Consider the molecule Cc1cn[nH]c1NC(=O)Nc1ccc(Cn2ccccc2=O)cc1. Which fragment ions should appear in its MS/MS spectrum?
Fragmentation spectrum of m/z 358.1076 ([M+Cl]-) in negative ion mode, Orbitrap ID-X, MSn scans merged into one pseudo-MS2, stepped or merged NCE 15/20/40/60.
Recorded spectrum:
41.9984 (I=21), 66.0348 (I=7), 94.0297 (I=11), 96.0564 (I=3), 122.0359 (I=100), 322.1310 (I=22)
